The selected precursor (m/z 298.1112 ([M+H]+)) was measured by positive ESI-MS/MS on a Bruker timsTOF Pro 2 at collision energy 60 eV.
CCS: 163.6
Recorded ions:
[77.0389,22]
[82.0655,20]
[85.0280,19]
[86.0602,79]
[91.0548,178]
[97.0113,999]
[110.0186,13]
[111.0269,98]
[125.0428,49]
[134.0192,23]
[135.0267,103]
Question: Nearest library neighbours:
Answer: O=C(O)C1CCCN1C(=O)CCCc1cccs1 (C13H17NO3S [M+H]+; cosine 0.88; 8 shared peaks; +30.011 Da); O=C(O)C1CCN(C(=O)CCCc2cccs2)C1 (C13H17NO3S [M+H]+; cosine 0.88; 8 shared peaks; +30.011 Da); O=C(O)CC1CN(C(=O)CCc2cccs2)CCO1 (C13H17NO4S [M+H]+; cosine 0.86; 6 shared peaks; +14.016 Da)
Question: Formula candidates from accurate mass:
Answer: C14H19NO4S (+1.5 ppm), C14H17ClFN3O (-1.7 ppm), C12H18F3NO2S (+9.7 ppm); 32 CHNOPSFCl formulas within 10 ppm
Question: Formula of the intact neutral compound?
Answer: C14H19NO4S
Question: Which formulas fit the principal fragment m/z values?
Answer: 135.0267 C8H7S+; 111.0269 C6H7S+; 97.0113 C5H5S+
Question: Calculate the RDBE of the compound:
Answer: 6
Question: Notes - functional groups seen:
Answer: carboxylic acid; amide; morpholine; thiophene
Question: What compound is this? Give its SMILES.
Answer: O=C(O)CC1CN(C(=O)CCCc2cccs2)CCO1
